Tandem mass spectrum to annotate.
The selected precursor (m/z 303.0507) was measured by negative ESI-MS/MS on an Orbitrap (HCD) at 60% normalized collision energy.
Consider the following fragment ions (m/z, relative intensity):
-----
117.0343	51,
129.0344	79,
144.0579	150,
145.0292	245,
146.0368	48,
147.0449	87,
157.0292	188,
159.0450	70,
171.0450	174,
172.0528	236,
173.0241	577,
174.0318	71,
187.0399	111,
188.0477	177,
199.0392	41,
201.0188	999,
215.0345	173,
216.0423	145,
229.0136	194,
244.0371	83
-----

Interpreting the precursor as [M-H]- gives M = 303.0507 + 1.0073, i.e. 304.0580 Da.
5 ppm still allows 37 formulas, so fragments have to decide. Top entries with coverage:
C15H12O7 -1.1 ppm, 100%
C9H13N4O6P +2.3 ppm, 100%
C7H15F2N4O3PS +3.0 ppm, 100%
Parsimony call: C15H12O7 (-1.1 ppm, RDBE 10) beats C9H13N4O6P, which covers the fragments equally but needs more heteroatom kinds.
Consistent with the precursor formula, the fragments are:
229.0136 C12H5O5-, loss of C3H6O2
215.0345 C12H7O4-, loss of C3H4O3
201.0188 C11H5O4-, loss of C4H6O3
188.0477 C11H8O3-, loss of C4H3O4
173.0241 C10H5O3-, loss of C5H6O4
157.0292 C10H5O2-, loss of C5H6O5
145.0292 C9H5O2-, loss of C6H6O5
Into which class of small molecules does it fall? 1-benzopyrans
The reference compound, COc1cc2oc3c(c(=O)c2c(C(=O)O)c1O)COC(C)=C3, has the formula C15H12O7.
